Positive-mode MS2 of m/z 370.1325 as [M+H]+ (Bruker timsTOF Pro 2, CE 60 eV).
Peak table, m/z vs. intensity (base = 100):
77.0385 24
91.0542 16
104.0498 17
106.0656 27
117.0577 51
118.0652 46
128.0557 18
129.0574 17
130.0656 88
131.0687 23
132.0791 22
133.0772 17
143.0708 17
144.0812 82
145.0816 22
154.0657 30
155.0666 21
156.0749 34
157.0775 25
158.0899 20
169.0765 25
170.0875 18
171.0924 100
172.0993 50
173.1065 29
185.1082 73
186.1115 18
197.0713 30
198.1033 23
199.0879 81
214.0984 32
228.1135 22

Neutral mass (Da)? 369.1244. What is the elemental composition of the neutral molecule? C20H20ClN3O2. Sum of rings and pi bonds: 12. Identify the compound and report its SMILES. Cc1nn(-c2ccccc2)c(C)c1C(=O)NCCOc1ccc(Cl)cc1.
